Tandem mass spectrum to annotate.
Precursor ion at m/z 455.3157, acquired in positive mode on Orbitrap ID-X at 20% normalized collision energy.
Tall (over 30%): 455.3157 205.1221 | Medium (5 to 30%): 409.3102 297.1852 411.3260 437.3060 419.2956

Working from [M+H]+: M = 455.3157 - 1.0073 = 454.3084 Da.
Of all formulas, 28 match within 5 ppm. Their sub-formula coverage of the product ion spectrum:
C29H42O4 +0.3 ppm, 95%
C22H42N6O2S -1.3 ppm, 87%
C24H43ClN4O2 +2.1 ppm, 74%
C23H43N4O3P +2.5 ppm, 62%
The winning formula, C29H42O4, shows a +0.3 ppm deviation and RDBE 9.
Going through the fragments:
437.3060 C29H41O3+, loss of water (H2O)
419.2956 C29H39O2+, loss of two waters (H4O2)
411.3260 C28H43O2+, loss of carbon dioxide (CO2)
409.3102 C28H41O2+, loss of formic acid (or H2O + CO) (CH2O2)
297.1852 C20H25O2+, loss of C9H18O2
205.1221 C13H17O2+, loss of C16H26O2
To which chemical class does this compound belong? Steroids and steroid derivatives
These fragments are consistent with Antcin A, C29H42O4 (C=C(CCC(C)C1CCC2C3=C(C(=O)CC21C)C1(C)CCC(=O)C(C)C1CC3)C(C)C(=O)O).
